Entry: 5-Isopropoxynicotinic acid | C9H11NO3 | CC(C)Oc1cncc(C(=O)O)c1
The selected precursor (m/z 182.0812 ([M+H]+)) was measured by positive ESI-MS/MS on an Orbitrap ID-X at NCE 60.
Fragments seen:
# High
96.0439 / 112.0388 / 140.0338 / 68.0491
# Mid
94.0283 / 41.0384 / 78.0334
